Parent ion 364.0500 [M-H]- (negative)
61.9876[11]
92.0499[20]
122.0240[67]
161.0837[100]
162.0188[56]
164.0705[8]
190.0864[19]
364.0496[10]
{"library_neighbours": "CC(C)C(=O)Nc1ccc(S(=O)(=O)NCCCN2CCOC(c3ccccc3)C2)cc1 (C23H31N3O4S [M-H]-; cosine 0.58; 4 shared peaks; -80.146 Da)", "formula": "C18H17Cl2NO3", "fragments": "190.0864 C11H12NO2-; 164.0705 C9H10NO2-; 162.0188 C8H4NO3-; 161.0837 C10H11NO-; 92.0499 C6H6N-", "rdbe": "10", "groups": "ester, amide, benzene ring, aryl chloride", "smiles": "c1cc(COC(=O)c2cccc(NC(=O)C(C)C)c2)cc(Cl)c1Cl", "instrument": "Orbitrap ID-X", "collision_energy": "NCE 45%"}
